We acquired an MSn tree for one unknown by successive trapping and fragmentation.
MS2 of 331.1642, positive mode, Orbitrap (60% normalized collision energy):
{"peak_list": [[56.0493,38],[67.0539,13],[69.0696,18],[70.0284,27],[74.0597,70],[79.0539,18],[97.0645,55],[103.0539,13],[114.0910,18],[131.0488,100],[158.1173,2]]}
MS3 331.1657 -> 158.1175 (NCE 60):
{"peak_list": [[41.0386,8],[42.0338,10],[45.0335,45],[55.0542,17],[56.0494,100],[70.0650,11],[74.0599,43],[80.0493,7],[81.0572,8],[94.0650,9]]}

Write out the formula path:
C18H23N2O4+ -(C10H7NO2)-> C8H16NO2+
- Adduct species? [M+H]+
- Determine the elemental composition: C18H22N2O4
- Please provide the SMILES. C1CN(C(=O)NCc2coc3ccccc23)CC2(CCCOC2)O1
